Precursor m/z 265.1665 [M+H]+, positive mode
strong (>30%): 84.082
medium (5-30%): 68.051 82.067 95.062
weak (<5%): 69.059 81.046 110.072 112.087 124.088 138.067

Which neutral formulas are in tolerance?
C10H21FN4O3 (-2.1 ppm), C13H20N4O2 (+2.3 ppm), C11H25N2O3P (-4.0 ppm), C8H21ClN8 (+5.5 ppm); 7 CHNOPSFCl formulas within 10 ppm
Provide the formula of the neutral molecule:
C13H20N4O2
What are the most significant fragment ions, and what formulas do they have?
84.082 C5H10N+, 82.067 C5H8N+, 68.051 C4H6N+
Neutral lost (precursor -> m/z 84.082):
C8H11N3O2
Report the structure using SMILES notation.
CC(=O)N1CCC(C)(C(=O)Nc2cn(C)nc2C)C1
Instrument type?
Bruker timsTOF Pro 2
CE:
60 eV
Collision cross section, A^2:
162.2
